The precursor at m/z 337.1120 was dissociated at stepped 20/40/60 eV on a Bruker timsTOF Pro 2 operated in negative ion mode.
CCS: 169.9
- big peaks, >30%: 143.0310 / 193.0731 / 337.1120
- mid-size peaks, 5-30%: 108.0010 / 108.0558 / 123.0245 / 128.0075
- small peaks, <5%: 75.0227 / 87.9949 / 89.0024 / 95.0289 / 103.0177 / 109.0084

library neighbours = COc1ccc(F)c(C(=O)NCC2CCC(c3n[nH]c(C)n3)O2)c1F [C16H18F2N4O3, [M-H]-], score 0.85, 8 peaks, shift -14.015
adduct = [M-H]-
formula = C15H16F2N4O3
smiles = COc1ccc(F)c(C(=O)NCC2CCC(c3ncn[nH]3)O2)c1F
